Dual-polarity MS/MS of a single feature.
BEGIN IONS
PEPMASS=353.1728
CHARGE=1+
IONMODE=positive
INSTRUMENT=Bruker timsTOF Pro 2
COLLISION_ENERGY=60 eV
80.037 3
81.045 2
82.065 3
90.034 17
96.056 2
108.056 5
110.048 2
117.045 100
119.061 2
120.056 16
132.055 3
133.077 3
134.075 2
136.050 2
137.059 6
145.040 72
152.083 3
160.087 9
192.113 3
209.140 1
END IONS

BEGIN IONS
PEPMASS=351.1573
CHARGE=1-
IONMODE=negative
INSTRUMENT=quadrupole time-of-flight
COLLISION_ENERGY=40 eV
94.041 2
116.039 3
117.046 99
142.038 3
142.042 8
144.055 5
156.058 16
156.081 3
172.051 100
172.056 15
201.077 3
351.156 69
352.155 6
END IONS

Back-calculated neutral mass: 352.1655 from 353.1728 as [M+H]+; 352.1646 from 351.1573 as [M-H]-.
{"formula": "C18H20N6O2", "fragments": "from the [M-H]- precursor, 156.058 C9H6N3-, 142.042 C8H4N3-, 117.046 C7H5N2-", "smiles": "C(=O)(NCC1CC(OC)CN1c1ccncn1)c1ccc2[nH]cnc2c1"}
